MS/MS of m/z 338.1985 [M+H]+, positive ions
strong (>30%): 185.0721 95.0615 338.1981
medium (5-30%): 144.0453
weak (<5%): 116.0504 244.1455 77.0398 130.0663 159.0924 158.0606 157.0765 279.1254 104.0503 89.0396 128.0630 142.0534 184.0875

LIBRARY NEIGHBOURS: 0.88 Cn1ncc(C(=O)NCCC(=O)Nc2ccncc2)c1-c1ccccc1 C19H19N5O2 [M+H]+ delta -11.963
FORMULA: C19H23N5O
SMILES: Cc1nn(-c2ccccc2)cc1C(=O)N(Cc1cnn(C)c1)C(C)C
NAME: 3-methyl-N-[(1-methyl-1H-pyrazol-4-yl)methyl]-1-phenyl-N-(propan-2-yl)-1H-pyrazole-4-carboxamide
INSTRUMENT: Bruker timsTOF Pro 2
COLLISION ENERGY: 20/40/60 eV combined
CCS: 183.5
